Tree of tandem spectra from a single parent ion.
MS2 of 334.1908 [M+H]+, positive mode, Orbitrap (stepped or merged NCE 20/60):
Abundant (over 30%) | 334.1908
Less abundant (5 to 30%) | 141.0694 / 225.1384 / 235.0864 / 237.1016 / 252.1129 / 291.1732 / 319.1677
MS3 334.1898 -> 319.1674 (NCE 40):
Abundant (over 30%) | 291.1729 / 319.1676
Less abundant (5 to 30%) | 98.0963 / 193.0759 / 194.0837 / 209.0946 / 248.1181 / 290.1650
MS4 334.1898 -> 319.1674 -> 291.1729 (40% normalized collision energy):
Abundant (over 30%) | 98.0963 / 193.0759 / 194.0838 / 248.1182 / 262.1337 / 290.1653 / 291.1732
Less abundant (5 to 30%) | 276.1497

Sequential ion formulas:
C21H24N3O+ -(CH3)-> C20H21N3O+ -(CO)-> C19H21N3+
FORMULA	C21H23N3O
SMILES	COc1ccc(-c2nc(N3CCCC(C)C3)c3ccccc3n2)cc1
